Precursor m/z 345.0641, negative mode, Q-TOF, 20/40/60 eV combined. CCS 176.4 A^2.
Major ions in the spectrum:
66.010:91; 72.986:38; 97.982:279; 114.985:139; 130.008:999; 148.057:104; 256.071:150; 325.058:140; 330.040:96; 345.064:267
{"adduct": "[M-H]-", "formula": "C13H13F3N4O2S", "smiles": "COc1nnc(NC(=O)NCc2ccccc2CC(F)(F)F)s1"}
